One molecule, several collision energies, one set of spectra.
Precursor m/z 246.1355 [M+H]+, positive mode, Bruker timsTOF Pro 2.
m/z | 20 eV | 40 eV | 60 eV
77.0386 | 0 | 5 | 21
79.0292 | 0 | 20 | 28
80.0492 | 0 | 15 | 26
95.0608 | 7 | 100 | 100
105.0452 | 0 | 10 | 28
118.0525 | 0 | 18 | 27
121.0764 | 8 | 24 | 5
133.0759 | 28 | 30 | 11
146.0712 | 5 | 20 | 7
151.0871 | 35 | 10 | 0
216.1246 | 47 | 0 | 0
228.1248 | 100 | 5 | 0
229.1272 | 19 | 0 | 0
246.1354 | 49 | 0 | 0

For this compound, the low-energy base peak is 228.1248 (C12H14N5+) and the high-energy base peak is 95.0608 (C5H7N2+).
{"fragments": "228.1248 C12H14N5+; 216.1246 C11H14N5+; 151.0871 C8H11N2O+; 146.0712 C8H8N3+; 133.0759 C8H9N2+; 121.0764 C7H9N2+; 118.0525 C7H6N2+; 105.0452 C6H5N2+", "formula": "C12H15N5O", "smiles": "Cn1cc(C2OCCC2Nc2cnccn2)cn1"}
